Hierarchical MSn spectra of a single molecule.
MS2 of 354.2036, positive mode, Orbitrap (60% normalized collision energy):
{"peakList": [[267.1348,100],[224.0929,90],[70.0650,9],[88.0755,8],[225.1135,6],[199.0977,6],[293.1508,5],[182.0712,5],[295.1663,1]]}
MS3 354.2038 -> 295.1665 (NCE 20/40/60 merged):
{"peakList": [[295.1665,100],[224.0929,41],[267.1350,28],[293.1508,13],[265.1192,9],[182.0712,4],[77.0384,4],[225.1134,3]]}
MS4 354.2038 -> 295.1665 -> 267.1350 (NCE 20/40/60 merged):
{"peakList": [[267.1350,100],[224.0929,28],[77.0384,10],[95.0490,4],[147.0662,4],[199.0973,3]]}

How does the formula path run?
C18H24N7O+ -(C2H5NO)-> C16H19N6+ -(C2H4)-> C14H15N6+
Ion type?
[M+H]+
MolecularFormula:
C18H23N7O
What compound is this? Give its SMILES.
Cn1ncc2c(Nc3ccccc3)nc(N3CCN(CCO)CC3)nc21
